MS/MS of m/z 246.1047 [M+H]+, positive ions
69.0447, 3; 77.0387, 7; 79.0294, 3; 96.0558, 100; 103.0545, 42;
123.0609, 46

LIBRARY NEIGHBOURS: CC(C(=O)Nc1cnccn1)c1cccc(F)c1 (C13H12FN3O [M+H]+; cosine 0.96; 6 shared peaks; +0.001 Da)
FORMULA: C13H12FN3O
RDBE: 9
GROUPS: amide, benzene ring, aryl fluoride
SMILES: CC(C(=O)Nc1cnccn1)c1ccccc1F
NAME: 2-(2-fluorophenyl)-N-(pyrazin-2-yl)propanamide
INSTRUMENT: Bruker timsTOF Pro 2
COLLISION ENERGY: 40 eV
